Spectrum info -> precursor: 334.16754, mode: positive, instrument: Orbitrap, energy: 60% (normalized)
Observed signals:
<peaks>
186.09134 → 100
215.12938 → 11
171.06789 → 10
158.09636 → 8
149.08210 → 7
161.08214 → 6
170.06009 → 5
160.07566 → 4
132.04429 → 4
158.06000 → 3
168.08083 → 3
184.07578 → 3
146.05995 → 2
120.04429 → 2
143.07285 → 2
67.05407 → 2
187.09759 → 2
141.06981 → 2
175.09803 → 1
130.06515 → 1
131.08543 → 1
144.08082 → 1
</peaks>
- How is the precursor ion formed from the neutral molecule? [M+H]+
- Which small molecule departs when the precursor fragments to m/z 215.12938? C7H5NO
- Chemical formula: C19H19N5O
- Determine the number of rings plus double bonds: 13
- Proposed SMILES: c12ccccc1nc(C1CCCN(c3nc4cccnc4n3C)C1)o2
